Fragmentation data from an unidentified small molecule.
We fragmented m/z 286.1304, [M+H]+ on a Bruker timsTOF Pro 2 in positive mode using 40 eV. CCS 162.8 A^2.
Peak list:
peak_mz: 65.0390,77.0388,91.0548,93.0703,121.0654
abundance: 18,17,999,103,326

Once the [M+H]+ adduct is accounted for, M = 286.1304 - 1.0073 = 285.1231 Da.
Taking C14H15N5O2 from the 21 candidates at 10 ppm (+1.9 ppm error, RDBE 10).
Fragment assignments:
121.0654 C8H9O+, loss of C6H7N5O
93.0703 C7H9+, loss of C7H7N5O2
91.0548 C7H7+, loss of C7H9N5O2; benzyl/tropylium
Substructure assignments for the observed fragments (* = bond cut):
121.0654 *Cc1ccccc1OC
93.0703 *Cc1ccccc1*
91.0548 *Cc1ccccc1*
Assigned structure COc1ccccc1CN(C)c1nc(=O)c2cn[nH]c2[nH]1; molecular formula C14H15N5O2.
